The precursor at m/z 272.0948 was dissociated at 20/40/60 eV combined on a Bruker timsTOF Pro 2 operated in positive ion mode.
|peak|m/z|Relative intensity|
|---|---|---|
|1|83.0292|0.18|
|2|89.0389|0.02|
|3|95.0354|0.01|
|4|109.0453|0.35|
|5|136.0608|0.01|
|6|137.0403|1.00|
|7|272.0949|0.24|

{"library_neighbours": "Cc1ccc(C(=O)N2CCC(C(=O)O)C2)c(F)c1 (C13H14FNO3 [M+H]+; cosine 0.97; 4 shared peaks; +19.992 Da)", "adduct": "[M+H]+", "candidate_formulas": "C12H17NO4S (-1.1 ppm), C7H18ClN5O2S (+2.0 ppm), C13H10FN5O (+2.2 ppm), C14H19Cl2N (-7.1 ppm); 23 CHNOPSFCl formulas within 10 ppm", "formula": "C13H10FN5O", "diagnostic_ions": "109.0453 = fluorobenzyl", "name": "2-fluoro-4-methyl-N-{[1,2,4]triazolo[1,5-a]pyrimidin-7-yl}benzamide", "smiles": "Cc1ccc(C(=O)Nc2ccnc3ncnn23)c(F)c1"}
